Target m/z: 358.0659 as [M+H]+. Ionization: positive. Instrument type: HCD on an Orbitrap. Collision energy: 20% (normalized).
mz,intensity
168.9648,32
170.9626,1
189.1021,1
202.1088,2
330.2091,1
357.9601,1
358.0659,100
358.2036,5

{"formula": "C16H16BrN5", "smiles": "Cc1cc(C)n(-c2ccnc(NCc3ccc(Br)cc3)n2)n1"}
